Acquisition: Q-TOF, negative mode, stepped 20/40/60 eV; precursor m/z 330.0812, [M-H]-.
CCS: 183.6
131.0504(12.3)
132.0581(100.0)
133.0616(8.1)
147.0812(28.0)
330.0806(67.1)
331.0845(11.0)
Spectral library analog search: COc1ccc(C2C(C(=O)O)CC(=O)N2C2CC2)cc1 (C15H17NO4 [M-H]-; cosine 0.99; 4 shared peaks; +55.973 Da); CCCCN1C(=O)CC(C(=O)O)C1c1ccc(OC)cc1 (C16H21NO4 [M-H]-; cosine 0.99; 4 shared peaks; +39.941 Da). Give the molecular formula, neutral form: C17H17NO4S. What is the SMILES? C1(C(=O)O)CC(=O)N(Cc2ccsc2)C1c1ccc(OC)cc1.
